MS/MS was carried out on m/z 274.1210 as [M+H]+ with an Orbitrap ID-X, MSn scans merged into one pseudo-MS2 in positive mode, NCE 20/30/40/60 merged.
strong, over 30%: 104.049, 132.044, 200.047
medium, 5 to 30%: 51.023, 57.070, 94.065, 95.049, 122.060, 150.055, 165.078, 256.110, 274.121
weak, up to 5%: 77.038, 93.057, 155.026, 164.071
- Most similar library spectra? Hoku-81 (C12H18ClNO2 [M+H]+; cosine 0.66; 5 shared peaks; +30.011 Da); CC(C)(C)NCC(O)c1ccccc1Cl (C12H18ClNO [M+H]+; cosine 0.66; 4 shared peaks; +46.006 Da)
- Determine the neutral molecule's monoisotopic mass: 273.1132
- Possible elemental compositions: C8H17F2N3O5 (+0.4 ppm), C9H21FNO5P (-1.5 ppm), C13H20ClNO3 (+2.0 ppm), C11H19N3O3S (-3.6 ppm), C11H16FN3O4 (+4.5 ppm); 13 CHNOPSFCl formulas within 5 ppm
- Formula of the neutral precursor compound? C13H20ClNO3
- Assign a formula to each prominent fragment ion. 256.110 C13H19ClNO2+, 200.047 C9H11ClNO2+, 132.044 C8H6NO+
- Structure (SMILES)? COc1c(O)ccc(C(O)CNC(C)(C)C)c1Cl
- What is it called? 4-(2-(tert-butylamino)-1-hydroxyethyl)-3-chloro-2-methoxyphenol
